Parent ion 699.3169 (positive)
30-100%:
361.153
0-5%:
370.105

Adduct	[2M+Na]+
Neutral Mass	338.1630
Formula	C20H22N2O3
Instrument	Bruker timsTOF Pro 2
Collision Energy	40 eV
Ccs	251.2
